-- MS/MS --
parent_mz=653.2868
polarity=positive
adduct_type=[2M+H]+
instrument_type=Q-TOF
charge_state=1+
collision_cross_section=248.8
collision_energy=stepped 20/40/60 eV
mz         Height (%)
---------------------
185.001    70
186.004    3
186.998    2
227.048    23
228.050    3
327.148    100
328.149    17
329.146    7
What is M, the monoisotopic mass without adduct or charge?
326.1397
Molecular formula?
C16H23ClN2O3
Peak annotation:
327.148 C16H24ClN2O3+; 185.001 C8H6ClO3+
Substructure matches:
amide; methoxy; secondary amine; benzene ring; piperazine; aryl chloride
Report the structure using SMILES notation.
COc1cc(C(=O)N2CCNC(C)C2)cc(Cl)c1OC(C)C
